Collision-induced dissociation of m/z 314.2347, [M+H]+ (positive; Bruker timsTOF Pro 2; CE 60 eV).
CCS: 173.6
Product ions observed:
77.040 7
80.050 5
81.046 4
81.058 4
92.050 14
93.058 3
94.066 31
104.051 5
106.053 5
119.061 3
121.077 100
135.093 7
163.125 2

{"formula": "C18H27N5", "smiles": "c12c(cnn1C(C)C)CCCC2NCc1cccnc1N(C)C"}
